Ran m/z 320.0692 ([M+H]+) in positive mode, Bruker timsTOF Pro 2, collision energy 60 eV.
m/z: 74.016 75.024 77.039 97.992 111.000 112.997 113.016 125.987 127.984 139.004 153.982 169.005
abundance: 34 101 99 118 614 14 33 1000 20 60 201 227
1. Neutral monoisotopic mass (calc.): 319.0611
2. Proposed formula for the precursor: C16H15ClNO4+
3. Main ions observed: 169.005 C8H6ClO2+, 125.987 C6H3ClO+, 111.000 C6H4Cl+
4. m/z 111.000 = C6H4Cl+
5. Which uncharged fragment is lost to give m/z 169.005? C8H9NO2
6. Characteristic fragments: 77.039 = phenyl
7. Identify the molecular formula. C16H14ClNO4
8. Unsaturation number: 10
9. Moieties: ester; amide; methoxy; benzene ring; aryl chloride
10. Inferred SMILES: COC(=O)c1ccc(NC(=O)c2cc(Cl)ccc2OC)cc1
